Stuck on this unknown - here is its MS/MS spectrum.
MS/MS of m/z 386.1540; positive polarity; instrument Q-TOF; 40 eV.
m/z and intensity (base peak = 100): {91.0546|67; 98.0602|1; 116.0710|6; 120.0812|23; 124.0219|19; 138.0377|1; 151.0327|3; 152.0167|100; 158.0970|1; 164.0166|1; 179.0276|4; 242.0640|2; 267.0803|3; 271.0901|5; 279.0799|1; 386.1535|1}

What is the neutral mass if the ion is [M+H]+? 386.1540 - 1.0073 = 385.1467 Da.
A 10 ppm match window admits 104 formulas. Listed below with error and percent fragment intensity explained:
C11H25FN7O3PS +1.6 ppm, 99%
C20H23N3O3S +1.8 ppm, 100%
C10H21F2N9O3S +2.9 ppm, 98%
Most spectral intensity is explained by C20H23N3O3S; it sits at +1.8 ppm with RDBE 11.
Breaking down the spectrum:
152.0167 C7H6NOS+, loss of C13H18N2O2
124.0219 C6H6NS+, loss of C14H18N2O3
120.0812 C8H10N+, loss of C12H14N2O3S
116.0710 C5H10NO2+, loss of C15H14N2OS
91.0546 C7H7+, loss of C13H17N3O3S; benzyl/tropylium
Substructure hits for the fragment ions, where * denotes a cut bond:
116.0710 *N1CCC(C(=O)O)C1
91.0546 *Cc1ccccc1
Identification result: rac-1-[(3R,4R)-1-benzyl-4-(1,3-thiazol-2-yl)pyrrolidine-3-carbonyl]pyrrolidine-3-carboxylic acid (C20H23N3O3S) with SMILES O=C(O)C1CCN(C(=O)C2CN(Cc3ccccc3)CC2c2nccs2)C1.
